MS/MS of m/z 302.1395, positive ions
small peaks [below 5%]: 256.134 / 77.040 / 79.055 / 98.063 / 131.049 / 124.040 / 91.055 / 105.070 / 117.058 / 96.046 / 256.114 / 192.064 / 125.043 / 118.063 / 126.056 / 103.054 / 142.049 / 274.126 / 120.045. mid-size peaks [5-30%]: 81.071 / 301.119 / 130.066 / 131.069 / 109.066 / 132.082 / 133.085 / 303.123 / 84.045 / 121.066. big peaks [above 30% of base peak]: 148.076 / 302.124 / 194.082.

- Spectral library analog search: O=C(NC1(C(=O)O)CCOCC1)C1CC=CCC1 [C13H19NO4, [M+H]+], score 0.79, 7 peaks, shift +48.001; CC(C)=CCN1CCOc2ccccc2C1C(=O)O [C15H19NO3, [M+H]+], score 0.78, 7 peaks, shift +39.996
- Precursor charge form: [M+H-H2O]+
- Determine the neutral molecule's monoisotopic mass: 319.1420
- Candidate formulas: C10H21N7O3S (+0.4 ppm), C17H21NO5 (+2.6 ppm), C14H25NO5S (-8.0 ppm); 32 CHNOPSFCl formulas within 10 ppm
- Anyone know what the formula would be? C17H21NO5
- What's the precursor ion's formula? C17H20NO4+
- Identify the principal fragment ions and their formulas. 194.082 C10H12NO3+; 148.076 C9H10NO+; 81.071 C6H9+
- DBE: 8
- Can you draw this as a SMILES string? O=C(O)C1c2ccccc2OCCN1C(=O)CC1(O)CCCC1
- Instrument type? Bruker timsTOF Pro 2
- Energy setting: 20/40/60 eV combined
- Collision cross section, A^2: 172.9
